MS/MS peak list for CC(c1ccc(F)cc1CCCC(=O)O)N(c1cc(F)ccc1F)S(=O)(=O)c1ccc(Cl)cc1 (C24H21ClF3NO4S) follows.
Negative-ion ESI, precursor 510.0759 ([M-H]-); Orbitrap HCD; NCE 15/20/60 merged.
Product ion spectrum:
# short (up to 5%)
126.995
# medium (5 to 30%)
510.075 [C24H20ClF3NO4S-] 238.023 218.017 128.032 [C6H4F2N-] 127.024
# tall (over 30%)
301.985
